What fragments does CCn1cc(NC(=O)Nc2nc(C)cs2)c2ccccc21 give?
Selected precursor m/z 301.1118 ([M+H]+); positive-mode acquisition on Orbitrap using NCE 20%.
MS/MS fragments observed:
- intense [over 30%]: 161.107 [C10H13N2+]
- moderate [5 to 30%]: 115.032 [C4H7N2S+]	141.012 [C5H5N2OS+]	187.086 [C11H11N2O+]
- faint [up to 5%]: 301.112 [C15H17N4OS+]
